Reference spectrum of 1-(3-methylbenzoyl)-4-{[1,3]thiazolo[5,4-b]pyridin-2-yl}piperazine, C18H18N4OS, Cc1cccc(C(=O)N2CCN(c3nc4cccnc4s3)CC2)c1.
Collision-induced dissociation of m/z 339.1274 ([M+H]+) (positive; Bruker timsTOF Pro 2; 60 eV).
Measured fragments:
mass|Abund|ion
91.0554|100|C7H7+
119.0498|45|C8H7O+
151.0331|2|
188.1075|6|C12H14NO+
Ion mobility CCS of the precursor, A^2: 188.2
